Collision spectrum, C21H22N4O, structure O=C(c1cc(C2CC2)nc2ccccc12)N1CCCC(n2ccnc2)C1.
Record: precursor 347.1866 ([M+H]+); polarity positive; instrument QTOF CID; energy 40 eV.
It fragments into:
167.073 (rel. int. 13) / 168.081 (rel. int. 96) / 196.076 (rel. int. 100) / 279.149 (rel. int. 11)
CCS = 190.1
